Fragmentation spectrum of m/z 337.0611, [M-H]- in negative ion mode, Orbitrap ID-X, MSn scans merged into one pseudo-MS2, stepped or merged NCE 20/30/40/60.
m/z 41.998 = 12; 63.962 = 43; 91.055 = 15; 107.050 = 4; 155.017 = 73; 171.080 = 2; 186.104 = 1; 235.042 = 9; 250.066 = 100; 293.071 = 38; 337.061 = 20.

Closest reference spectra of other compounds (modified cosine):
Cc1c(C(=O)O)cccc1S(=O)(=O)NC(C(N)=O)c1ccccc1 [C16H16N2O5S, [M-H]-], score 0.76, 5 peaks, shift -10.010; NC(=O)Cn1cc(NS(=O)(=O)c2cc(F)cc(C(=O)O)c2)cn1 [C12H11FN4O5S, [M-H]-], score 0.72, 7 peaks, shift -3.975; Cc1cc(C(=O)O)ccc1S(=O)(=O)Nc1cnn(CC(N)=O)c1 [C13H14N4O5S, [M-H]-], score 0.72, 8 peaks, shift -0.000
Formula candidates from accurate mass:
C13H14N4O5S (-0.3 ppm), C12H18O9S (+3.6 ppm), C10H20F2O6S2 (+4.3 ppm), C11H21Cl2FO6 (-4.6 ppm), C13H17ClF2N2O2S (+4.9 ppm); 58 CHNOPSFCl formulas within 5 ppm
Composition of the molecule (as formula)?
C13H14N4O5S
Q: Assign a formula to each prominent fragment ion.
293.071 C12H13N4O3S-, 250.066 C11H12N3O2S-, 155.017 C7H7O2S-, 91.055 C7H7-, 63.962 O2S-
2D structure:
Cc1cc(S(=O)(=O)Nc2cnn(CC(N)=O)c2)ccc1C(=O)O
